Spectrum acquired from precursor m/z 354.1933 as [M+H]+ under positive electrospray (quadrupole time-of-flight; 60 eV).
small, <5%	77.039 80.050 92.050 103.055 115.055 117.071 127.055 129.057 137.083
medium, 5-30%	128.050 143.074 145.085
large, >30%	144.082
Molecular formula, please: C19H23N5O2
Write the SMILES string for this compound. COC1CN(C(=O)CCc2cn(C)c3ccccc23)CC1c1c[nH]nn1
